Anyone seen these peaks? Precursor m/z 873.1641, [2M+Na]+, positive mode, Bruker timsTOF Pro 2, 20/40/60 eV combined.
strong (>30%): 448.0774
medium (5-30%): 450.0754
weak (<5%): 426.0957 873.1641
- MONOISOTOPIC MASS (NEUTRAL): 425.0868
- Determine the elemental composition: C21H19N3O3S2
